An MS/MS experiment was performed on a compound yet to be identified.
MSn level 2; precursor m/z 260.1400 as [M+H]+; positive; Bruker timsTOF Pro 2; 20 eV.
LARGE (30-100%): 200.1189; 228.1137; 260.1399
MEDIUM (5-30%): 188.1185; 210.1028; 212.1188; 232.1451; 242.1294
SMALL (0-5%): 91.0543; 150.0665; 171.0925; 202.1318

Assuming [M+H]+, subtracting the adduct gives 260.1400 - 1.0073 = 259.1327 Da for the neutral.
Got 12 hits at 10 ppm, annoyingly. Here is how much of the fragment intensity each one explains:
C6H19ClFN7O +1.4 ppm, 41%
C11H18FN3O3 -1.9 ppm, 3%
C14H17N3O2 +2.5 ppm, 95%
C9H17F4N3O +7.5 ppm, 44%
C7H14FN9O +8.4 ppm, 49%
m/z 212.1188 cannot arise from C7H14FN9O, but from C14H17N3O2 it is readily C13H14N3+.
The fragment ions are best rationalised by C14H17N3O2 (delta +2.5 ppm, RDBE 8).
Interpretation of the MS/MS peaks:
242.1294 C14H16N3O+, loss of water (H2O)
232.1451 C13H18N3O+, loss of carbon monoxide (CO)
228.1137 C13H14N3O+, loss of methanol (CH4O)
212.1188 C13H14N3+, loss of CH4O2
210.1028 C13H12N3+, loss of CH6O2
200.1189 C12H14N3+, loss of C2H4O2
188.1185 C11H14N3+, loss of C3H4O2
Spectrum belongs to 2-methoxy-N-[3-(2-phenylethyl)-1H-pyrazol-5-yl]acetamide (C14H17N3O2); structure given as COCC(=O)Nc1cc(CCc2ccccc2)n[nH]1.
